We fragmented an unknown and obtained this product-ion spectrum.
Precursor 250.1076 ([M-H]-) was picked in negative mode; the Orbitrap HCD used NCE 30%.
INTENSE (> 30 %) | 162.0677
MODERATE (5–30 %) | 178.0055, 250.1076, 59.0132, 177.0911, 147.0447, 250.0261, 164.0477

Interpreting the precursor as [M-H]- gives M = 250.1076 + 1.0073, i.e. 251.1149 Da.
At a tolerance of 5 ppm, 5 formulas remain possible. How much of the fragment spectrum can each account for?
C8H18ClN5O2 -0.1 ppm, 85%
C7H18N5O3P +0.6 ppm, 85%
C11H19F2NOS -2.6 ppm, 4%
C13H17NO4 -3.5 ppm, 85%
Candidate C13H17NO4 preferred (-3.5 ppm, RDBE 6); candidates such as C8H18ClN5O2 achieve the same coverage only with more heteroatom kinds.
Consistent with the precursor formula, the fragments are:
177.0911 C11H13O2-, loss of C2H3NO2
164.0477 C9H8O3-, loss of C4H8NO
162.0677 C10H10O2-, loss of C3H6NO2
147.0447 C9H7O2-, loss of C4H9NO2
59.0132 C2H3O2-, loss of C11H13NO2; acetate or sugar cross-ring ion
Putative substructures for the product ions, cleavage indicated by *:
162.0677 *CCc1cc(OC)c(OC)cc1*
147.0447 *Cc1cc(OC)c(OC)cc1*
59.0132 *CC(=O)O
Note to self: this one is COc1cc2c(cc1OC)C(CC(=O)O)NCC2, C13H17NO4.
Can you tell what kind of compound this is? Organoheterocyclic compounds > Tetrahydroisoquinolines
